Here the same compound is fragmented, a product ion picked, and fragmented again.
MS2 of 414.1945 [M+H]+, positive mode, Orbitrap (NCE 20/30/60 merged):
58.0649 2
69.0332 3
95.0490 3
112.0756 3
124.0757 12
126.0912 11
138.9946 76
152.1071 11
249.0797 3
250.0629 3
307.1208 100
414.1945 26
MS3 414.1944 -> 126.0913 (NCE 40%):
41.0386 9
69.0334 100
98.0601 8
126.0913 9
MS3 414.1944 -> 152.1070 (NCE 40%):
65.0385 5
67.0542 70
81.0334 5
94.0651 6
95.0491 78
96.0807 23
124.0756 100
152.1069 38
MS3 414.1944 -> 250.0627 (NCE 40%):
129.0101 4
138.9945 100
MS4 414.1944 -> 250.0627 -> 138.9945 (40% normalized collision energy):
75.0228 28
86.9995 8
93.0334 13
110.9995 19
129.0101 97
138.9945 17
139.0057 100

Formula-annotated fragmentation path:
C23H29ClN3O2+ -(C16H17ClN2O)-> C7H12NO+
C23H29ClN3O2+ -(C14H15ClN2O)-> C9H14NO+
C23H29ClN3O2+ -(C10H16N2)-> C13H13ClNO2+ -(C6H9NO)-> C7H4ClO+
1. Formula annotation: C23H28ClN3O2
2. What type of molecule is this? Benzoyl derivatives
3. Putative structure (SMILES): CN(CCCNC(=O)C1CCCN(C(=O)c2cccc(Cl)c2)C1)c1ccccc1
4. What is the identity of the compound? 1-(3-chlorobenzoyl)-N-{3-[methyl(phenyl)amino]propyl}piperidine-3-carboxamide
